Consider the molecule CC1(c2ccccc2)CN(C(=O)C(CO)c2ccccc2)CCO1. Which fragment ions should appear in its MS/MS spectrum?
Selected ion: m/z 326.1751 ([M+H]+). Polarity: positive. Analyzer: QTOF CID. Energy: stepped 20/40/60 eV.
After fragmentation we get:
STRONG, above 30% of base peak | 190.123 [C12H16NO+], 326.175 [C20H24NO3+]
MEDIUM, 5-30% | 77.039 [C6H5+], 79.055 [C6H7+], 91.055 [C7H7+], 103.055 [C8H7+], 107.050 [C7H7O+], 129.069 [C10H9+], 144.081 [C10H10N+], 145.090 [C10H11N+], 146.097 [C10H12N+], 178.123 [C11H16NO+]
CCS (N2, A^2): 174.2
